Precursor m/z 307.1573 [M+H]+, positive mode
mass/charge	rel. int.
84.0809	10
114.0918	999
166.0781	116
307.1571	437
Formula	C15H19FN4O2
Fragments	166.0781 C8H9FN3+; 114.0918 C6H12NO+
Groups	amide; tertiary amine; benzene ring; morpholine; imidazole; aryl fluoride
Name	4-ethyl-N-(5-fluoro-1-methyl-1H-1,3-benzodiazol-2-yl)morpholine-3-carboxamide
Smiles	c1cc(F)cc2nc(NC(=O)C3COCCN3CC)n(C)c12
Instrument	Bruker timsTOF Pro 2
Collision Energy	20 eV
Ccs	171.9
